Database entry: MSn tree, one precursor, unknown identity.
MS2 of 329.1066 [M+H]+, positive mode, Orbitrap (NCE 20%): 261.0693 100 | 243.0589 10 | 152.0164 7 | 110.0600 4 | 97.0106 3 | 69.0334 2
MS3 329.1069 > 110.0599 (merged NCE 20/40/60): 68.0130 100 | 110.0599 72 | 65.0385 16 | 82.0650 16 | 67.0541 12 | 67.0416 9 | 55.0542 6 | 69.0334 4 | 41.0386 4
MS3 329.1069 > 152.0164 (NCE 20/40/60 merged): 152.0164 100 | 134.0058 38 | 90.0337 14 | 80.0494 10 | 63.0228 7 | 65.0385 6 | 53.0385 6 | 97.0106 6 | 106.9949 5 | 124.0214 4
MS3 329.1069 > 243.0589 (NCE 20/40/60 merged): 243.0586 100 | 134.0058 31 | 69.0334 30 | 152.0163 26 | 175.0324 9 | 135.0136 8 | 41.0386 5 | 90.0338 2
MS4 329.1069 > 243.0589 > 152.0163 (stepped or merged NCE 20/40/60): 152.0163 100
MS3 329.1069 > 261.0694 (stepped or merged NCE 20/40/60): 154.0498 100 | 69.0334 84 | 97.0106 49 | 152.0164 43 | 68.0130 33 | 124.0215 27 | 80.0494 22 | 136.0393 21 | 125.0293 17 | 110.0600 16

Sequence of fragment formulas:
C16H17N4O2S+ -(C10H9N3OS)-> C6H8NO+
C16H17N4O2S+ -(C9H11N3O)-> C7H6NOS+
C16H17N4O2S+ -(C3H6N2O)-> C13H11N2OS+ -(C6H5N)-> C7H6NOS+
C16H17N4O2S+ -(C3H4N2)-> C13H13N2O2S+
FORMULA: C16H16N4O2S
SMILES: O=C(NCC(c1cccs1)n1cccn1)c1cc(C2CC2)on1
